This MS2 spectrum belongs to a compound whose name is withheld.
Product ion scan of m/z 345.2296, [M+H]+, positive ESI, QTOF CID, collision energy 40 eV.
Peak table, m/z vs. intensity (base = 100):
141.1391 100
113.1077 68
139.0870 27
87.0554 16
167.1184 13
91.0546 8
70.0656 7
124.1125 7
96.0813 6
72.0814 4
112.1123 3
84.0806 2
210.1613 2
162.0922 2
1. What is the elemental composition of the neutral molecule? C19H28N4O2
2. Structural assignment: O=C(NCCNC(=O)Cc1ccccc1)N1CCC(N2CCCC2)C1
